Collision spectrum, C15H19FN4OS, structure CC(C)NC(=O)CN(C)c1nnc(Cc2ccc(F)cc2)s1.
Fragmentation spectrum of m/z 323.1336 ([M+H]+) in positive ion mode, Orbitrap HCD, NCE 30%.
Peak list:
<mass>109.0455 163.0667 193.0229 236.0650 264.0597</mass>
<RelativeIntensity>2 3 6 100 18</RelativeIntensity>
<ion>"C7H6F+" "" "C9H6FN2S+" "C11H11FN3S+" "C12H11FN3OS+"</ion>
